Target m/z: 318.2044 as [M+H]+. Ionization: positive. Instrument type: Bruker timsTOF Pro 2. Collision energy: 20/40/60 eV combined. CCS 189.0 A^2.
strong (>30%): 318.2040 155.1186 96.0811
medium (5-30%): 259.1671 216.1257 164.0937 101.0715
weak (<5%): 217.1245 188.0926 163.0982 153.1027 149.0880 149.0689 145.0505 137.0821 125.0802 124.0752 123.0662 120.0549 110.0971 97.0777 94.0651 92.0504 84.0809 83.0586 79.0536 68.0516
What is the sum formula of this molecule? C15H23N7O. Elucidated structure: CCc1cc(NC2CCN(CC(=O)NC)CC2)n2ncnc2n1.
